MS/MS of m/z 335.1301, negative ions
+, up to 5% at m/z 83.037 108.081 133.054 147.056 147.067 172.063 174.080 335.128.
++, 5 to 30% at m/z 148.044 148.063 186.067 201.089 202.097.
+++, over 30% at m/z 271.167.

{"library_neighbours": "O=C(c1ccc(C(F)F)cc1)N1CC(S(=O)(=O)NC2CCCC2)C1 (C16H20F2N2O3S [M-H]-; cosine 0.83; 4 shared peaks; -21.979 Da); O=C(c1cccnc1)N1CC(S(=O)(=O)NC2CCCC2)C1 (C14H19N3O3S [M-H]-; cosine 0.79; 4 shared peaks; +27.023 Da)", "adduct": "[M-H]-", "formula": "C14H20N6O2S", "smiles": "Cc1cc(N2CC(S(=O)(=O)NC3CCCC3)C2)n2ncnc2n1", "name": "N-cyclopentyl-1-{5-methyl-[1,2,4]triazolo[1,5-a]pyrimidin-7-yl}azetidine-3-sulfonamide", "instrument": "Bruker timsTOF Pro 2", "collision_energy": "20/40/60 eV combined", "ccs": "185.7"}
